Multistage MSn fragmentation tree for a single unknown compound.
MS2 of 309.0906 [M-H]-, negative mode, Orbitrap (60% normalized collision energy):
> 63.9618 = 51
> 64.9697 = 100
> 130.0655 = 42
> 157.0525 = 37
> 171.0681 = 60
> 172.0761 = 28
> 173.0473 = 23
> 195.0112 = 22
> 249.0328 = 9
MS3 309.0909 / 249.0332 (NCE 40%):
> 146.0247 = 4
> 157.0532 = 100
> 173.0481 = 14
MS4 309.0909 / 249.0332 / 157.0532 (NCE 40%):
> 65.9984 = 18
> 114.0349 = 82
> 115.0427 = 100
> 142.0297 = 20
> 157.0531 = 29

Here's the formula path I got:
C14H17N2O4S-, minus C3H8O gives C11H9N2O3S-, minus CH2NO2S gives C10H7NO-
Formula: C14H18N2O4S
Name: 4-(3,5-DIMETHYL-1,2-OXAZOL-4-YL)-N-(2-METHOXYETHYL)BENZENE-1-SULFONAMIDE
Smiles: COCCNS(=O)(=O)c1ccc(-c2c(C)noc2C)cc1
